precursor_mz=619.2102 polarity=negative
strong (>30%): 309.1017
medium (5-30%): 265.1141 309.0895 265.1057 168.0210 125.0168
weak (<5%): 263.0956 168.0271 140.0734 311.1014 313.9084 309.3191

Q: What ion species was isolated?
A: [2M-H]-
Q: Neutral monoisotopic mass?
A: 310.1084
Q: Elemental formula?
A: C15H19ClN2O3
Q: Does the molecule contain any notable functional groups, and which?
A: carboxylic acid; amide; tertiary amine; benzene ring; piperidine; aryl chloride
Q: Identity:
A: 2-[4-(4-chloro-3-methylbenzamido)piperidin-1-yl]acetic acid
Q: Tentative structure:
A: Cc1cc(C(=O)NC2CCN(CC(=O)O)CC2)ccc1Cl
Q: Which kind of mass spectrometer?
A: Bruker timsTOF Pro 2
Q: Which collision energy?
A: 60 eV
Q: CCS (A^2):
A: 272.5
